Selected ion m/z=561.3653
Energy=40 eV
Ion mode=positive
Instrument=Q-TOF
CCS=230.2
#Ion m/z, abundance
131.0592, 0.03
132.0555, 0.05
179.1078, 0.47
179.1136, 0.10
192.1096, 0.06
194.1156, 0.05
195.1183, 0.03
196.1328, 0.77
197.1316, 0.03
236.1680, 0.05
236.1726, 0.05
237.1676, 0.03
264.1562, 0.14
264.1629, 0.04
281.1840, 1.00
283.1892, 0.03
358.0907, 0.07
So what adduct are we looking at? [2M+H]+
Anyone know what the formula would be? C15H24N2O3
Interpreted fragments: 281.1840 C15H25N2O3+, 196.1328 C11H18NO2+, 179.1078 C11H15O2+
Substructures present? amide; methoxy; primary amine; benzene ring
Enter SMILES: c1cc(CC(C)NC(=O)C(C)(C)N)cc(OC)c1OC
